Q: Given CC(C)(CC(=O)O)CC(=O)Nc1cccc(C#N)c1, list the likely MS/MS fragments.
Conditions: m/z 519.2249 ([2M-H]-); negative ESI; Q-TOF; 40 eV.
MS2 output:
117.0458=35 C7H5N2-|141.0556=11 C7H9O3-|141.0596=3
215.1185=45 C13H15N2O-|241.0972=5 C14H13N2O2-|259.1091=100 C14H15N2O3-
